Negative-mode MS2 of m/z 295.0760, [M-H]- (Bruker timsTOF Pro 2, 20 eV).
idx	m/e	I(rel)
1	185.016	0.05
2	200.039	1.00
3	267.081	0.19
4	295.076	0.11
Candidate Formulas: C7H15F3N2O7 (+0.5 ppm), C13H16N2O4S (+0.7 ppm), C11H13FN6OS (-7.7 ppm), C9H16N2O9 (-7.8 ppm), C13H16F4OS (-8.5 ppm); 49 CHNOPSFCl formulas within 10 ppm
Formula: C13H16N2O4S
Fragments: 267.081 C12H15N2O3S-, 200.039 C8H10NO3S-
Groups: methoxy, sulfonamide, benzene ring
Smiles: COc1ccc(S(=O)(=O)NCCc2cnoc2)cc1C
